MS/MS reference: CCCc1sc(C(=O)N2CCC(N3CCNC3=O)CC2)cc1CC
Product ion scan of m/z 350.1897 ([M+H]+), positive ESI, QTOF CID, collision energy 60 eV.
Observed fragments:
strong (>30%): 124.0344 181.0686 152.0294 91.0542
medium (5-30%): 123.0266 97.0107 126.0313 105.0699 183.0648
weak (<5%): 80.0615 119.0859 79.0540 111.0263 125.0709 77.0383 139.0215 109.0107 87.0547 67.0537
